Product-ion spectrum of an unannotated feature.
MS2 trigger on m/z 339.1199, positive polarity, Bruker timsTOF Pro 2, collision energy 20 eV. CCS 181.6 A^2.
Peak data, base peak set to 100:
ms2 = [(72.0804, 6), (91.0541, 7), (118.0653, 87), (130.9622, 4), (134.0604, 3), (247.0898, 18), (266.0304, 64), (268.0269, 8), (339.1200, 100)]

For [M+H]+ the neutral molecule weighs 339.1199 - 1.0073 = 338.1126.
Formula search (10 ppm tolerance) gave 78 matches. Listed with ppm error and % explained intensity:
C16H22N2O2S2 +1.0 ppm, 93%
C11H15ClN10O +2.2 ppm, 82%
C10H15N10O2P +2.7 ppm, 82%
C11H14F4N6O2 +3.5 ppm, 82%
C15H18N2O7 +3.6 ppm, 82%
m/z 130.9622 fits C4H3OS2+ from C16H22N2O2S2 but has no sub-formula in C15H18N2O7.
Chosen: C16H22N2O2S2. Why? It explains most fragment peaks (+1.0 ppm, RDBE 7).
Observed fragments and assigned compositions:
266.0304 C12H12NO2S2+, loss of diethylamine (C4H11N)
130.9622 C4H3OS2+, loss of C12H20N2O
118.0653 C8H8N+, loss of C8H15NO2S2
91.0541 C7H7+, loss of C9H16N2O2S2; benzyl/tropylium
72.0804 C4H10N+, loss of C12H13NO2S2
Observed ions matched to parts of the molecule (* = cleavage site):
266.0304 *Cc1ccc(CNS(=O)(=O)c2cccs2)cc1
118.0653 *Cc1ccc(CN*)cc1
72.0804 *N(CC)CC
With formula C16H22N2O2S2, the structure that explains the spectrum is CCN(CC)Cc1ccc(CNS(=O)(=O)c2cccs2)cc1.
